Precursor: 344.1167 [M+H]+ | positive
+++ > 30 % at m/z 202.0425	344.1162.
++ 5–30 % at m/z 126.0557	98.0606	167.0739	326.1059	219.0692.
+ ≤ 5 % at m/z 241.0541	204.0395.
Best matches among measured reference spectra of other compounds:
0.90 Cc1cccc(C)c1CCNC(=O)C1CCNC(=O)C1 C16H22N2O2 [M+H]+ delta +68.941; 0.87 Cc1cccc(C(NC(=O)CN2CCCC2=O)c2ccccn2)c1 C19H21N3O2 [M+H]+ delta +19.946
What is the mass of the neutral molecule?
343.1088
Best-fit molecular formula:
C18H18ClN3O2
For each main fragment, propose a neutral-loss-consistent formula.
326.1059 C18H17ClN3O+; 219.0692 C12H12ClN2+; 202.0425 C12H9ClN+; 167.0739 C12H9N+; 126.0557 C6H8NO2+; 98.0606 C5H8NO+
Characteristic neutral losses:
H2O (water) to 326.1059
Groups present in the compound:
amide; lactam; benzene ring; pyridine; aryl chloride
Proposed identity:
N-[(3-chlorophenyl)(pyridin-2-yl)methyl]-2-(2-oxopyrrolidin-1-yl)acetamide
Predicted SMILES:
O=C(CN1CCCC1=O)NC(c1cccc(Cl)c1)c1ccccn1
Instrument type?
Bruker timsTOF Pro 2
Collision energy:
20 eV
CCS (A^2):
180.2
